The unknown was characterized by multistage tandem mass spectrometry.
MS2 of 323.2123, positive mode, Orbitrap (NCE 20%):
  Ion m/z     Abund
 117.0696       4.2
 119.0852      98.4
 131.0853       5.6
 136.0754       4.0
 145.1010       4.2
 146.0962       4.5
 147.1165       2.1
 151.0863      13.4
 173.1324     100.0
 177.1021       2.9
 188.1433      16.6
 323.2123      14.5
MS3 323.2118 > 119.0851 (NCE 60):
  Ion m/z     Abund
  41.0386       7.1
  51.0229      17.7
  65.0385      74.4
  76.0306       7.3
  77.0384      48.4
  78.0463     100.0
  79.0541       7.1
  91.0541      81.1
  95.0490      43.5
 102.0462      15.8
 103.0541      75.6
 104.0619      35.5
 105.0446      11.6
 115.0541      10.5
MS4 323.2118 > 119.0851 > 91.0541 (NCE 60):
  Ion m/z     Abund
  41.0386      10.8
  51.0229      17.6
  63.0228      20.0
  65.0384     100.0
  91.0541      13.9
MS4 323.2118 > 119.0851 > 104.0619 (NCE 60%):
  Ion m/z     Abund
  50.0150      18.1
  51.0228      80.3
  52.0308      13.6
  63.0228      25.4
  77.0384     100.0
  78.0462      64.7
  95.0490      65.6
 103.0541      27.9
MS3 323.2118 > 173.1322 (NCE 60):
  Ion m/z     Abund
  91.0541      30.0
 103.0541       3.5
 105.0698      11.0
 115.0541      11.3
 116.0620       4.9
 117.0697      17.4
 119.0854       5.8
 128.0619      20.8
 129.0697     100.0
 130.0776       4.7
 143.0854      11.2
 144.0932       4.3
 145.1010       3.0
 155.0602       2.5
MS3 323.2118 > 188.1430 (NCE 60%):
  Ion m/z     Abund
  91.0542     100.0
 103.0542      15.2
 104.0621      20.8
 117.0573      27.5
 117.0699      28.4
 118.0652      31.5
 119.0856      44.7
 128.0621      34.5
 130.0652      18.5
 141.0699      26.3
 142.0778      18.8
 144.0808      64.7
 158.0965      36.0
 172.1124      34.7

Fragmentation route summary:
C21H27N2O+ -(C12H16N2O)-> C9H11+ -(C2H4)-> C7H7+
C21H27N2O+ -(C12H16N2O)-> C9H11+ -(CH3)-> C8H8+
C21H27N2O+ -(C8H10N2O)-> C13H17+
C21H27N2O+ -(C8H9NO)-> C13H18N+
Q: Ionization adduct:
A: [M+H]+
Q: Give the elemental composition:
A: C21H26N2O
Q: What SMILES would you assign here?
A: CCc1ccc(CC(C)(C)C=NNC(=O)Cc2ccccc2)cc1
Q: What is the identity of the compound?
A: N'-[3-(4-ethylphenyl)-2,2-dimethylpropylidene]-2-phenylacetohydrazide
